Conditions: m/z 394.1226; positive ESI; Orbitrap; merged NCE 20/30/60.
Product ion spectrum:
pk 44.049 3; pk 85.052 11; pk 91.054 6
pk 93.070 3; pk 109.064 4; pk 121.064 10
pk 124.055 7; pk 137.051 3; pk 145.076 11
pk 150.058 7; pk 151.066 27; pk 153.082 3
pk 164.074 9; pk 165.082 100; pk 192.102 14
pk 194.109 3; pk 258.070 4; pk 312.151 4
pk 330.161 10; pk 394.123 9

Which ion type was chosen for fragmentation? [M+H]+
Molecular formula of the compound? C18H20FN3O4S
Assign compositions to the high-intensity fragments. 192.102 C11H14NO2+, 165.082 C9H10FN2+, 151.066 C8H8FN2+
SMILES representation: Cc1cccc(OCC(=O)NCCN2c3cc(F)ccc3N(C)S2(=O)=O)c1
